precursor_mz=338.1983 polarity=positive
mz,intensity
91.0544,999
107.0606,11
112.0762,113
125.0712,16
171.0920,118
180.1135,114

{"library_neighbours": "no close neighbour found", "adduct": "[M+H]+", "candidate_formulas": "C19H23N5O (+2.3 ppm), C15H29ClFN3O2 (-6.6 ppm), C16H29F2NO2S (+6.9 ppm); 22 CHNOPSFCl formulas within 10 ppm", "formula": "C19H23N5O", "fragments": "180.1135 C9H14N3O+, 171.0920 C11H11N2+, 112.0762 C6H10NO+, 91.0544 C7H7+", "smiles": "c1ccc(Cn2ccnc2CN2CCOC(Cn3cccn3)C2)cc1", "instrument": "Bruker timsTOF Pro 2", "collision_energy": "40 eV", "ccs": "178.4"}
